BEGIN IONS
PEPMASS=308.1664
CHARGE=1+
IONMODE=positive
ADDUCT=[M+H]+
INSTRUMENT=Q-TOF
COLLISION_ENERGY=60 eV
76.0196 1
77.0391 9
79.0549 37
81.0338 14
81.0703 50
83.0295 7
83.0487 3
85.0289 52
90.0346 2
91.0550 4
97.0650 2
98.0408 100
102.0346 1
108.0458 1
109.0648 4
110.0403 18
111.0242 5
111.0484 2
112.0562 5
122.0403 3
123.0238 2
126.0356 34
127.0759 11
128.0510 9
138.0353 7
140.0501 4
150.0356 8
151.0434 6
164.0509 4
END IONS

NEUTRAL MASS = 307.1584
FRAGMENTS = 98.0408 C5H5FN+, 85.0289 C4H5O2+, 81.0703 C6H9+
DIAGNOSTIC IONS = 77.0391 = phenyl
FORMULA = C17H22FNO3
RDBE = 7
NAME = N-[2-(cyclopropylmethoxy)-4-fluorophenyl]-3-(oxolan-2-yl)propanamide
SMILES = O=C(CCC1CCCO1)Nc1ccc(F)cc1OCC1CC1
